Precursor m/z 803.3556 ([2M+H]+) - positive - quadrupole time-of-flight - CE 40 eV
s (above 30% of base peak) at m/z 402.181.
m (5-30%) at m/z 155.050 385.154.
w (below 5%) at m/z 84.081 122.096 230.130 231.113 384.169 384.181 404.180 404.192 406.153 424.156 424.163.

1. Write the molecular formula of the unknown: C24H23N3O3
2. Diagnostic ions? 84.081 = tetrahydropyridinium (piperidine type)
3. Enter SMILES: NC(=O)c1ccc(C(=O)N2CCCC(NC(=O)c3ccc4ccccc4c3)C2)cc1
